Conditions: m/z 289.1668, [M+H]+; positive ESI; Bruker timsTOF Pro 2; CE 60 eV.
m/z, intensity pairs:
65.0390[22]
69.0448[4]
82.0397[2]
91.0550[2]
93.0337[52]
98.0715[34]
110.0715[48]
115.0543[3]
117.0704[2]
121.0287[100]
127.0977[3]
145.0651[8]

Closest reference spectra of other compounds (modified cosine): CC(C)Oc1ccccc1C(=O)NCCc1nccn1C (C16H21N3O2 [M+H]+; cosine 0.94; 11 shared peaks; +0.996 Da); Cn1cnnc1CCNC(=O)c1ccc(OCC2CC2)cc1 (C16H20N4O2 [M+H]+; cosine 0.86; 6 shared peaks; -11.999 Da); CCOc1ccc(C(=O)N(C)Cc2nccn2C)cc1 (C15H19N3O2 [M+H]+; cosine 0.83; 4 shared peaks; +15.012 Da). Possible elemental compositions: C13H25N2O3P (-2.6 ppm), C15H20N4O2 (+3.1 ppm), C10H20F4N4O (+7.6 ppm); 16 CHNOPSFCl formulas within 10 ppm. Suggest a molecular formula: C15H20N4O2. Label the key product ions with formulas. 121.0287 C7H5O2+, 110.0715 C5H8N3+, 93.0337 C6H5O+. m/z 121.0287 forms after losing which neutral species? C8H16N4. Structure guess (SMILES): CC(C)Oc1ccccc1C(=O)NCCc1nncn1C. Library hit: N-[2-(4-methyl-4H-1,2,4-triazol-3-yl)ethyl]-2-(propan-2-yloxy)benzamide.
